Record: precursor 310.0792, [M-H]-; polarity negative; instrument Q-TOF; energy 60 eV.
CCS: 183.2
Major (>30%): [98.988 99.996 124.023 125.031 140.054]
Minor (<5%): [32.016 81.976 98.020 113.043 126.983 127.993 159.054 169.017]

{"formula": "C14H18ClN3OS", "rdbe": "7", "groups": "amide, thiazole, aryl chloride", "smiles": "c1c(Cl)c[nH]c1C(=O)NC(C)c1nc(C(C)(C)C)cs1"}
